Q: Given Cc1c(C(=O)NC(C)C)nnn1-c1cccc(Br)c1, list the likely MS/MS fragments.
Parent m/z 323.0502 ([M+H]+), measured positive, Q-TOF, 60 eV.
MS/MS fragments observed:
154.9497 , 32
145.0767 , 21
132.0689 , 11
130.0656 , 100
129.0582 , 28
128.0499 , 18
102.0470 , 16
Collision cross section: 169.3
